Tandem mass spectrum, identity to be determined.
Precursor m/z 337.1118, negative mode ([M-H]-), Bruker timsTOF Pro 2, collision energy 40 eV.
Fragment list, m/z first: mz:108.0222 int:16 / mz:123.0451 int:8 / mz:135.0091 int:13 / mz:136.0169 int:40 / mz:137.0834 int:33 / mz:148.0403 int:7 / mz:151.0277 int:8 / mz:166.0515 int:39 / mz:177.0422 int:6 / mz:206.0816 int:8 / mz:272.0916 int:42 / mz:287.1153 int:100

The [M-H]- assignment implies a neutral mass of 337.1118 + 1.0073 = 338.1191 Da.
There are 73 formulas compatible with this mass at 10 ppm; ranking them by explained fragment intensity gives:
C15H16F2N4O3 +0.1 ppm, 100%
C10H14N10O4 -2.6 ppm, 100%
C10H17ClF2N8O +2.6 ppm, 100%
C9H17F2N8O2P +3.1 ppm, 100%
Although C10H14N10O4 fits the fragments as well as C15H16F2N4O3 does, the formula is C15H16F2N4O3 (+0.1 ppm, RDBE 9).
Sub-formulas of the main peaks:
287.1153 C14H15N4O3-, loss of CF2
272.0916 C13H12N4O3-, loss of C2H3F2
206.0816 C11H12NO3-, loss of C4H3F2N3
166.0515 C8H8NO3-, loss of C7H7F2N3
137.0834 C6H9N4-, loss of C9H6F2O3
These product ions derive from COc1ccc(C(=O)NC2CCc3ncnn3C2)c(OC(F)F)c1, molecular formula C15H16F2N4O3.
